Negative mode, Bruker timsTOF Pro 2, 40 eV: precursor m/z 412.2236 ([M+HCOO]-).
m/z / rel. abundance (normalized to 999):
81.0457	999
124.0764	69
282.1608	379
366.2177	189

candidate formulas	C22H29N3O2 (-1.6 ppm), C17H29F4N3O (+2.0 ppm), C15H34FN5S2 (+3.9 ppm), C10H26F5N9 (+6.2 ppm), C14H34ClN7S (-8.4 ppm); 30 CHNOPSFCl formulas within 10 ppm
formula	C22H29N3O2
precursor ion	C23H30N3O4-
neutral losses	CH2O2 (formic acid from the adduct) to 366.2177
smiles	Cc1cc(C(=O)NCC2CCCC2c2ccccc2)n(C2CCOCC2)n1
